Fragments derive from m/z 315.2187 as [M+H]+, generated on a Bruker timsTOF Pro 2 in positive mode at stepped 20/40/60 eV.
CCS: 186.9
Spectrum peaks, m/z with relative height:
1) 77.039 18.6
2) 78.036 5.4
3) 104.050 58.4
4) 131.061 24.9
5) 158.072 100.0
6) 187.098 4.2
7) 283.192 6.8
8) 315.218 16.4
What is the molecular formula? C18H26N4O
Groups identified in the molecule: methoxy; secondary amine; benzene ring
What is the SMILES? COC(CNCc1ccc(-n2cncn2)cc1)C1CCCCC1
What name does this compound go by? (2-cyclohexyl-2-methoxyethyl)({[4-(1H-1,2,4-triazol-1-yl)phenyl]methyl})amine
